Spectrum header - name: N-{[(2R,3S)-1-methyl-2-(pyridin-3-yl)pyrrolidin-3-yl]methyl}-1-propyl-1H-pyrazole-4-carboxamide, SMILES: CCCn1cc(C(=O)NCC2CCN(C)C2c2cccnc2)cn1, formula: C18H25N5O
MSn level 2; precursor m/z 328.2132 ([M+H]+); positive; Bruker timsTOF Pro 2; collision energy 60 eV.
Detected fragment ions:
mass/charge | rel. int. | annotation
---: | ---: | ---:
80.0501 | 3 | C5H6N+
95.0245 | 100 | C4H3N2O+
96.0815 | 13 | C6H10N+
117.0579 | 8 | C8H7N+
118.0652 | 6 | C8H8N+
120.0813 | 15 | C8H10N+
130.0658 | 6 | C9H8N+
132.0818 | 2 | C9H10N+
137.0717 | 22 | C7H9N2O+
